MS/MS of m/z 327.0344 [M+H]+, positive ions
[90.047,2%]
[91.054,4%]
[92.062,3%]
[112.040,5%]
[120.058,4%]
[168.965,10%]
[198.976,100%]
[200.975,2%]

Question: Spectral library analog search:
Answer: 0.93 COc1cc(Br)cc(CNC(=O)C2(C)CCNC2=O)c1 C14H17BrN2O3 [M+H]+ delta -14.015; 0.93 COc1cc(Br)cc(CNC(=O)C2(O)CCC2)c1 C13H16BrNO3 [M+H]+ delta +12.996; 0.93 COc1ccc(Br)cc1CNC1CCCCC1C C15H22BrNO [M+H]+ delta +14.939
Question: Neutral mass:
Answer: 326.0266
Question: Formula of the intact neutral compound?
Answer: C13H15BrN2O3
Question: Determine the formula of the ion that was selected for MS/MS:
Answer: C13H16BrN2O3+
Question: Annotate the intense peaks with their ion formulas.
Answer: 198.976 C8H8BrO+, 168.965 C7H6Br+, 120.058 C8H8O+, 112.040 C5H6NO2+, 91.054 C7H7+
Question: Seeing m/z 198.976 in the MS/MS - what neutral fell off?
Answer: C5H8N2O2
Question: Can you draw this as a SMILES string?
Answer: N(Cc1cc(Br)cc(OC)c1)C(=O)C1CC1C(N)=O
Question: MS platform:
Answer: Bruker timsTOF Pro 2
Question: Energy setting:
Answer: 40 eV
Question: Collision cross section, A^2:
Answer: 174.3
